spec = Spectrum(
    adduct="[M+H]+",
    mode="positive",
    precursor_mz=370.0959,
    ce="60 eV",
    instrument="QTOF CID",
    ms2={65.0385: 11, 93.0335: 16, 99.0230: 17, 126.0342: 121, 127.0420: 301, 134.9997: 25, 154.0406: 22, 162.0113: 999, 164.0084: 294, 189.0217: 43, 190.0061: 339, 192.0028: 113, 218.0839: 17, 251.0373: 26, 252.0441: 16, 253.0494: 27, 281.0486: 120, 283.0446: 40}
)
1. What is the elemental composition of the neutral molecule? C19H16ClN3O3
2. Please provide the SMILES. O=C(N)CCOc1ccc(NC(=O)c2cc(Cl)cc3cccnc23)cc1
